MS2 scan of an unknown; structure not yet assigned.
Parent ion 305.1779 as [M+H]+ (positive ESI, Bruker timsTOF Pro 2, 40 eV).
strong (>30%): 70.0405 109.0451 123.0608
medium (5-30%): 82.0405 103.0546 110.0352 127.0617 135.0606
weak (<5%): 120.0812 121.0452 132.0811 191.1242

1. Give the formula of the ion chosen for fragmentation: C16H22FN4O+
2. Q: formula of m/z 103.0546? C8H7+
3. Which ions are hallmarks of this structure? 109.0451 = fluorobenzyl
4. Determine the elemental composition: C16H21FN4O
5. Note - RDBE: 8
6. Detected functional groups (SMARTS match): amide, benzene ring, aryl fluoride
7. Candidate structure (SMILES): CC(C)(C)CC(NC(=O)Cn1ccnn1)c1ccc(F)cc1
